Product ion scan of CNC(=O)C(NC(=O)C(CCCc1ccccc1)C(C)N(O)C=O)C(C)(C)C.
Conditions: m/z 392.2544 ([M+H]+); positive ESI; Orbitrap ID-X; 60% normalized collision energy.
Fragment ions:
42.0338: 0.043 [C2H4N+]
55.0541: 0.219 [C4H7+]
60.0442: 0.026 [C2H6NO+]
69.0697: 0.100 [C5H9+]
83.0489: 0.388
86.0962: 1.000 [C5H12N+]
91.0540: 0.210 [C7H7+]
117.0698: 0.224 [C9H9+]
141.0699: 0.046 [C11H9+]
159.1169: 0.040 [C12H15+]
169.1015: 0.046 [C13H13+]
187.1121: 0.117 [C13H15O+]
